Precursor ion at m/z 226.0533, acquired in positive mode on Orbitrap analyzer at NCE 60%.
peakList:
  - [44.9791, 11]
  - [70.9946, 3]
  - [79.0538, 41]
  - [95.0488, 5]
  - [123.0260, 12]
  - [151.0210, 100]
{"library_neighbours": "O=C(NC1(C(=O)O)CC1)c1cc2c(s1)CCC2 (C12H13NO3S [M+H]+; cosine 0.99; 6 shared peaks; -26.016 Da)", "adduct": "[M+H]+", "formula": "C10H11NO3S", "groups": "carboxylic acid, amide, thiophene", "smiles": "O=C(O)CNC(=O)c1cc2c(s1)CCC2"}
